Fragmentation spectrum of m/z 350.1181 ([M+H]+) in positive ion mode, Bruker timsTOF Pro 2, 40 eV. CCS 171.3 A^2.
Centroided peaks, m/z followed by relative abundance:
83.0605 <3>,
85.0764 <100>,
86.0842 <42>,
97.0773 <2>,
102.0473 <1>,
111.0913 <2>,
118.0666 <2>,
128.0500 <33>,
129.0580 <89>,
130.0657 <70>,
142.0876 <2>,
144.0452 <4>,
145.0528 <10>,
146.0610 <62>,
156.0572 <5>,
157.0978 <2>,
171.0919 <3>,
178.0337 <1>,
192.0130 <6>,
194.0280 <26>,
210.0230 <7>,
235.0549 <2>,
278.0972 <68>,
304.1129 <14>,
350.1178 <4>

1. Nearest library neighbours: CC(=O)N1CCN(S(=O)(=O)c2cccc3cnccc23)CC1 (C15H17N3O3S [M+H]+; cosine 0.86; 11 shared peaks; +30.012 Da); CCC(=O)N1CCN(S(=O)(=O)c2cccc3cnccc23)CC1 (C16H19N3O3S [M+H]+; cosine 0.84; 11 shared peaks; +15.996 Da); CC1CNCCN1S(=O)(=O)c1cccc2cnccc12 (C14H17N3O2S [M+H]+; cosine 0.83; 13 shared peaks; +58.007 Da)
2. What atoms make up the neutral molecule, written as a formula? C16H19N3O4S
3. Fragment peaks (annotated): 130.0657 C9H8N+, 129.0580 C9H7N+, 85.0764 C4H9N2+
4. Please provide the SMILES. CC(O)C(=O)N1CCN(S(=O)(=O)c2cccc3cnccc23)CC1
5. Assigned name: (2S)-2-hydroxy-1-[4-(isoquinoline-5-sulfonyl)piperazin-1-yl]propan-1-one
